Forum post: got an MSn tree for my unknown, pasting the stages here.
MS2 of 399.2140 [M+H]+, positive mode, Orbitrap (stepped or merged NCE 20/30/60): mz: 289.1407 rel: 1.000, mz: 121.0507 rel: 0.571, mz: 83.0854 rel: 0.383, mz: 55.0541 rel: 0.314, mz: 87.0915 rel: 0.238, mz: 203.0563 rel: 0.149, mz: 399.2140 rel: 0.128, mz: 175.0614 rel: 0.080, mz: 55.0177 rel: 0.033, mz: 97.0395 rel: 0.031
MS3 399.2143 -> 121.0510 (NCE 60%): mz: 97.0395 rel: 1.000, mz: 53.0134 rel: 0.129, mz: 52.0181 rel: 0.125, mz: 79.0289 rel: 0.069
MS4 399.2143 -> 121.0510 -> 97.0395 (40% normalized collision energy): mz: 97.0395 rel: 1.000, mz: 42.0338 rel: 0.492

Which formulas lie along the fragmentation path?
C20H27N6O3+ -(C15H22N2O3)-> C5H5N4+
1. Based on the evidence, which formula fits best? C20H26N6O3
2. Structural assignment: O=C(CCc1nc(-c2ncccn2)no1)N1CCN(C(=O)C2CCCCC2)CC1
